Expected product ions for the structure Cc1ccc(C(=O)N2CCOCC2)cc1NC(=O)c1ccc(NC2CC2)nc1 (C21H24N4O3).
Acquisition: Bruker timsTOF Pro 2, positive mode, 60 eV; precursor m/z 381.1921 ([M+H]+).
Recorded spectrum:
+++ [>30%]	161.0719
++ [5-30%]	106.0659 118.0535 133.0767
+ [<5%]	78.0343 79.0545 121.0403 131.0625 132.0690
Ion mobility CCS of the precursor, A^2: 193.4
